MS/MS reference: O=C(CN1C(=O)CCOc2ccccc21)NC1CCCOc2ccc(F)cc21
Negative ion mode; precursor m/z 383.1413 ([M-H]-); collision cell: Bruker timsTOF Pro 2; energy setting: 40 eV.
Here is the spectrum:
0-5%: 112.036; 176.018; 234.057 [C12H9FNO3-]
5-30%: 92.027 [C6H4O-]; 93.036; 111.022; 111.025 [C6H4FO-]; 136.040 [C7H6NO2-]; 158.061 [C10H8NO-]
30-100%: 120.022 [C7H4O2-]; 147.032 [C8H5NO2-]; 163.056 [C10H8FO-]; 176.070; 263.119 [C17H15N2O-]; 300.104 [C17H15FNO3-]
Collision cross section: 202.3
